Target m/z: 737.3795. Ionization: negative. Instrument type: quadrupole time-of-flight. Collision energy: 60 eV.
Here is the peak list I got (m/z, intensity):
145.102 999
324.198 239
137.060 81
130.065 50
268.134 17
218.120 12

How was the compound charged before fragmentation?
[2M-H]-
Formula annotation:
C22H27NO4
Q: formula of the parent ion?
C44H53N2O8-
Major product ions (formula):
324.198 C21H26NO2-; 145.102 C11H13-; 137.060 C8H9O2-; 130.065 C9H8N-
In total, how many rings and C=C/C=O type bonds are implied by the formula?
10
Tentative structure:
COc1cc(OC)cc(C(C(=O)O)N2CCc3ccccc3C(C)(C)C2)c1
